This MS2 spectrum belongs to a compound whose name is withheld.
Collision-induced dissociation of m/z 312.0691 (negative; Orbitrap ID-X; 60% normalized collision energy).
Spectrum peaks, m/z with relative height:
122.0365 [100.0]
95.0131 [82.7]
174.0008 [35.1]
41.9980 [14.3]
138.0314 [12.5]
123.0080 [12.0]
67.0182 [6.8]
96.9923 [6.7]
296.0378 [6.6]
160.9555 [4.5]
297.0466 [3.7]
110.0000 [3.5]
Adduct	[M-H]-
Precursor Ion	C17H14NO3S-
Diagnostic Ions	41.9980 = cyanate
Formula	C17H15NO3S
Rdbe	11
Smiles	COc1cc(OC)cc(C(=O)Nc2ccc3sccc3c2)c1
